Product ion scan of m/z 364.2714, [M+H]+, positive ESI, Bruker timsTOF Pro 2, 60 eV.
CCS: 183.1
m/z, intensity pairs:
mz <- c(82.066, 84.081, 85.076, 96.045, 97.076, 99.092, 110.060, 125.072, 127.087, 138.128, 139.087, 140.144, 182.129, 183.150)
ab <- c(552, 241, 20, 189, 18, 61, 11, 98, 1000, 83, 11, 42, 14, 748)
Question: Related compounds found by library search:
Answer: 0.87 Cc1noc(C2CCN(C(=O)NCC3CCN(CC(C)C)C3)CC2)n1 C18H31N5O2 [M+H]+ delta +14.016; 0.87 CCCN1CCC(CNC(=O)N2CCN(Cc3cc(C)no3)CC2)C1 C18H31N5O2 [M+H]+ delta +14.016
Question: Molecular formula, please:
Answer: C19H33N5O2
Question: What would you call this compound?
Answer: 4-[(3-methyl-1,2-oxazol-5-yl)methyl]-N-{[1-(2-methylpropyl)pyrrolidin-3-yl]methyl}piperazine-1-carboxamide
Question: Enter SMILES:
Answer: Cc1cc(CN2CCN(C(=O)NCC3CCN(CC(C)C)C3)CC2)on1
